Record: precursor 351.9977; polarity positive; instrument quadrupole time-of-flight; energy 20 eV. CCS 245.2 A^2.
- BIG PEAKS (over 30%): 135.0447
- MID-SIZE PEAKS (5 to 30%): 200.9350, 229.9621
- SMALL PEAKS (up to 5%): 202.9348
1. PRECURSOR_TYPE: [M+H]+
2. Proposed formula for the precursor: C15H12BrFNO3+
3. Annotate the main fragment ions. 229.9621 C8H6BrFNO+; 200.9350 C7H3BrFO+
4. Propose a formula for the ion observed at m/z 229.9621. C8H6BrFNO+
5. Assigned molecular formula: C15H11BrFNO3
6. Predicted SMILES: O=C(NCc1ccc2c(c1)OCO2)c1ccc(Br)cc1F
7. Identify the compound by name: N-[(1,3-dioxaindan-5-yl)methyl]-4-bromo-2-fluorobenzamide
